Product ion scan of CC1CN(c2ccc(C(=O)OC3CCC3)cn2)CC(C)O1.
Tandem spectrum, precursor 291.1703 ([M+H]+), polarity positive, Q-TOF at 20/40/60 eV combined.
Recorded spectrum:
(121.040 87) (C6H5N2O+)
(122.025 79) (C6H4NO2+)
(163.051 103) (C8H7N2O2+)
(179.083 654) (C9H11N2O2+)
(219.114 147) (C12H15N2O2+)
(233.130 88) (C13H17N2O2+)
(237.124 528) (C12H17N2O3+)
(291.171 1000) (C16H23N2O3+)
Ion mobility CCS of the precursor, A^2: 176.8
